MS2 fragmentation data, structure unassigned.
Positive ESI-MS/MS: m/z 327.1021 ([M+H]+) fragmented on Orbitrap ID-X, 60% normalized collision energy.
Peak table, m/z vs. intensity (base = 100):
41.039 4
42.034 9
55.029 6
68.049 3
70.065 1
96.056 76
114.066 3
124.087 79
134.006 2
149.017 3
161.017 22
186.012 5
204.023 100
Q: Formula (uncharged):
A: C15H14N6OS
Q: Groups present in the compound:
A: pyridine; thiophene; pyrimidine
Q: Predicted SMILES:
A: C(C)n1nc(C)c(Cn2cnc3c(sc4ncccc43)c2=O)n1
